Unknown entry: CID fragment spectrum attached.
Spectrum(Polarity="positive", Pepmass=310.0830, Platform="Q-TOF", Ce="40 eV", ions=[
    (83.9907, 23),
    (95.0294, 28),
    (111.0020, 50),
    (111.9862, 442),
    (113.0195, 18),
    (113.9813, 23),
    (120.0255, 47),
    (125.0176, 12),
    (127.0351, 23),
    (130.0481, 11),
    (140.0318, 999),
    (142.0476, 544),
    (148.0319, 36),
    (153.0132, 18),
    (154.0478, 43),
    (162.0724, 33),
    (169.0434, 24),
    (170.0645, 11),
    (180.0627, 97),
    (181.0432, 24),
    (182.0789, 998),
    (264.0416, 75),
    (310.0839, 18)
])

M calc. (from [M+H]+): 310.0830 - 1.0073 = 309.0757 Da
Within 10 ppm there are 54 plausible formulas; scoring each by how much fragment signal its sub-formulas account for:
C9H11N9O2S +0.3 ppm, 99%
C11H14F3N3O2S -0.5 ppm, 99%
C12H18F2NO2PS -2.2 ppm, 100%
C14H13F2N3OS +3.2 ppm, 100%
Tied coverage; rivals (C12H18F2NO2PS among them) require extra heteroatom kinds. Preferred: C14H13F2N3OS, +3.2 ppm, RDBE 9.
Reading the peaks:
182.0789 C10H10F2N+, loss of C4H4N2OS
180.0627 C10H8F2N+, loss of C4H6N2OS
142.0476 C7H6F2N+, loss of C7H8N2OS
140.0318 C7H4F2N+, loss of C7H10N2OS
111.9862 C4H2NOS+, loss of C10H12F2N2
Fragment-to-structure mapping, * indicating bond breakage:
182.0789 *C1CCN(c2c(F)cccc2F)C1
180.0627 *C1CCN(c2c(F)cccc2F)C1
111.9862 *C(=O)c1cscn1
Best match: C1CC(NC(=O)c2cscn2)CN1c1c(F)cccc1F [C14H13F2N3OS]
